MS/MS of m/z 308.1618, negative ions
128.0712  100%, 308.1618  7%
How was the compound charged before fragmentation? [M-H]-. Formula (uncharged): C15H23N3O4. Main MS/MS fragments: 128.0712 C6H10NO2-. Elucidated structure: CC(C)(C)c1coc(CNC(=O)N2CCCC(C(=O)O)C2)n1. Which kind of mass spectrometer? Orbitrap ID-X. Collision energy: NCE 20.
